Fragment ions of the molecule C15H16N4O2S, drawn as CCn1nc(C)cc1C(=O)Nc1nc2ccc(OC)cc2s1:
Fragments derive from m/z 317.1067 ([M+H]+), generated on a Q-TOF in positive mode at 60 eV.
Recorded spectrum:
mass/charge    abundance
=============================
109.040        100
191.999        47
164.004        42
83.061         24
207.023        18
136.009        14
179.028        14
166.020        12
180.012        8
108.998        6
135.056        6
181.043        6
Collision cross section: 177.5
